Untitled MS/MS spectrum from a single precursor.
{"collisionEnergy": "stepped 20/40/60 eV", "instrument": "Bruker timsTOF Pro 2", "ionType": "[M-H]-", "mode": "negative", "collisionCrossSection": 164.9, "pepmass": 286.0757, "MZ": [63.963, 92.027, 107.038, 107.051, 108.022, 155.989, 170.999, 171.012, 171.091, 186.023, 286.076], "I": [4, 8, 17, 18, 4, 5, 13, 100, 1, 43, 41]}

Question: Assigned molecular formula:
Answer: C12H17NO5S
Question: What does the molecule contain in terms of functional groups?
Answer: carboxylic acid, methoxy, sulfonamide, benzene ring
Question: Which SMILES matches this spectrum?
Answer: COc1ccc(S(=O)(=O)NC(C(=O)O)C(C)C)cc1
